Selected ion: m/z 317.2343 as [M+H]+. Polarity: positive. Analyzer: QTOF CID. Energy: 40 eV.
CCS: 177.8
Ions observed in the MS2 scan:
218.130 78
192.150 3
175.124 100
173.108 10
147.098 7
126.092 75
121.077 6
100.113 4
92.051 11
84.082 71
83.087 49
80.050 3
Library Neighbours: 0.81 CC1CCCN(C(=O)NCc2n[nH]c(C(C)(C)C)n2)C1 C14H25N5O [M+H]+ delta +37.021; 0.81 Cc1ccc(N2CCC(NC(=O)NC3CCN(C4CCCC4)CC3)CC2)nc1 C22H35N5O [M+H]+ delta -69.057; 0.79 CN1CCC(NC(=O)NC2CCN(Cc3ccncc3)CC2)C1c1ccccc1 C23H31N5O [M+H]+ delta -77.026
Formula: C18H28N4O
Fragments: 218.130 C12H16N3O+, 175.124 C11H15N2+, 126.092 C7H12NO+
Smiles: CC1(C)CCCN1C(=O)NC1CCN(Cc2ccncc2)CC1
